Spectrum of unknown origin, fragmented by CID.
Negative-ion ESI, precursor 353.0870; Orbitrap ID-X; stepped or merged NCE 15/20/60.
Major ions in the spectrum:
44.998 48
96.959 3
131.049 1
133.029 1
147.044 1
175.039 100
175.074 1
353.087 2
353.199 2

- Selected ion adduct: [M+HCOO]-
- From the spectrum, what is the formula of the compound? C15H16O7
- Candidate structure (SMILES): Cc1cc(=O)oc2cc(OC3OCC(O)C(O)C3O)ccc12
